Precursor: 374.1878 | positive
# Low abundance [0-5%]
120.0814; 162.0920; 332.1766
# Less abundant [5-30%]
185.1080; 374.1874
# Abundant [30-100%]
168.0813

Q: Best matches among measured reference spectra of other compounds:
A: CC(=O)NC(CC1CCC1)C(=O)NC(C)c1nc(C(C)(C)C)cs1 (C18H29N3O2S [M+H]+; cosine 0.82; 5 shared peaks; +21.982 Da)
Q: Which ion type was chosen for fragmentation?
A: [M+H]+
Q: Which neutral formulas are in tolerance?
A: C23H23N3O2 (+4.0 ppm), C20H27N3O2S (-5.0 ppm), C28H23N (-6.8 ppm); 70 CHNOPSFCl formulas within 10 ppm
Q: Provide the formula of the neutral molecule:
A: C23H23N3O2
Q: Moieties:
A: amide; benzene ring; pyridine
Q: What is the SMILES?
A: CC(=O)NC(Cc1ccccc1)C(=O)NC(c1ccccc1)c1cccnc1
Q: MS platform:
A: Bruker timsTOF Pro 2
Q: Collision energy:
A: 20 eV
